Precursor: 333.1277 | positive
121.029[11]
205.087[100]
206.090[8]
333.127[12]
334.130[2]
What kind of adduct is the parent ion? [M+H]+
Neutral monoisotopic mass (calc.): 332.1195
Molecular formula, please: C17H20N2O3S
Assign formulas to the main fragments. 205.087 C12H13O3+, 121.029 C7H5O2+
Connectivity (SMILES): Cc1csc(CNC(=O)c2ccc(OCC3CCCO3)cc2)n1
Instrument: Bruker timsTOF Pro 2
Energy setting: 20 eV
CCS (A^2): 187.8
